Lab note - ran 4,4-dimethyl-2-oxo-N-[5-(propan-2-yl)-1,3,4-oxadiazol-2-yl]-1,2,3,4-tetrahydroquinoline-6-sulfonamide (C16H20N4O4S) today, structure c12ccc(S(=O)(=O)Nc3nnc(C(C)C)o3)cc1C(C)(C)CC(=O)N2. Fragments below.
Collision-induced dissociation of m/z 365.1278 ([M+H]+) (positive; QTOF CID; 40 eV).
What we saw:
117.0578:69[C8H7N+] 131.0729:116[C9H9N+] 132.0448:84[C8H6NO+] 132.0812:711[C9H10N+] 146.0966:236[C10H12N+] 156.0812:68[C11H10N+] 159.0681:168 162.0916:94[C10H12NO+] 174.0916:893[C11H12NO+] 190.0863:999 202.0979:119 238.0544:91[C11H12NO3S+]
